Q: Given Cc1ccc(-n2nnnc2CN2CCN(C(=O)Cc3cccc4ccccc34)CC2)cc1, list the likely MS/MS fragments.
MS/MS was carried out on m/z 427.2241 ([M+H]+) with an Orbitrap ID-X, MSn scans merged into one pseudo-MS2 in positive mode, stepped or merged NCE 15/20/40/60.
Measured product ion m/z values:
{56.049, 10}(C3H6N+) {70.065, 12}(C4H8N+)
{99.091, 39}(C5H11N2+) {115.054, 17}
{141.070, 59}(C11H9+) {212.107, 2}(C14H14NO+)
{267.149, 100}(C17H19N2O+) {427.224, 3}(C25H27N6O+)
